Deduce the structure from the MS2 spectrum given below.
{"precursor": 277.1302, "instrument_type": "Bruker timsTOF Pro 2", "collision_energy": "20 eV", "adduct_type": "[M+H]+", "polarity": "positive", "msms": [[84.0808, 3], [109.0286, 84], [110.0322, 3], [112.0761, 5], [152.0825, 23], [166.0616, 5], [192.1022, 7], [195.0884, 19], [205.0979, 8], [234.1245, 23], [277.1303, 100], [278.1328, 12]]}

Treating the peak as [M+H]+ leaves a neutral of 277.1302 - 1.0073 = 276.1229 Da.
The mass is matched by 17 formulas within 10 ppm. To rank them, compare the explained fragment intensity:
C13H16N4O3 +2.5 ppm, 92%
C10H17FN4O4 -1.7 ppm, 65%
C10H20N4O3S -9.7 ppm, 60%
C11H21N2O4P -3.5 ppm, 50%
C8H17ClN8O +5.6 ppm, 34%
Fragments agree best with C13H16N4O3, which has 8 rings plus double bonds and a +2.5 ppm error.
Proposed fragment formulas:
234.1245 C12H16N3O2+, loss of isocyanic acid (CHNO)
195.0884 C8H11N4O2+, loss of C5H6O
192.1022 C11H14NO2+, loss of C2H3N3O
166.0616 C7H8N3O2+, loss of C6H9NO
152.0825 C7H10N3O+, loss of C6H7NO2
112.0761 C6H10NO+, loss of C7H7N3O2
109.0286 C6H5O2+, loss of C7H12N4O
Fragments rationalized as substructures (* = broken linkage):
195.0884 *C(=O)N1CCCC(c2nnc(N)o2)C1
192.1022 *C1CCCN(C(=O)c2cocc2C)C1
112.0761 *C(=O)N1CCCC(*)C1
109.0286 *C(=O)c1cocc1C
Final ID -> Cc1cocc1C(=O)N1CCCC(c2nnc(N)o2)C1 | C13H16N4O3
